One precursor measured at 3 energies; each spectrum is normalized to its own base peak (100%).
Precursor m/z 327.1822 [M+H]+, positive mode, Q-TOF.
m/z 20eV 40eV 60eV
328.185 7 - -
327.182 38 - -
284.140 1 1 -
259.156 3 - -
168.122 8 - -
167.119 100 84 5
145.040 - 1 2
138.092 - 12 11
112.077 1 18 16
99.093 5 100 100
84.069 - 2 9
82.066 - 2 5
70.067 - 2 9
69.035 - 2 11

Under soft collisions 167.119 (C9H15N2O+) leads; under hard collisions 99.093 (C5H11N2+) leads.
Assigned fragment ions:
167.119 C9H15N2O+, 138.092 C8H12NO+, 112.077 C6H10NO+, 99.093 C5H11N2+, 69.035 C4H5O+
Suggest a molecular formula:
C18H22N4O2
Translate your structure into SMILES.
N#Cc1ccc(NC(=O)CCN2CCN(C(=O)C3CC3)CC2)cc1
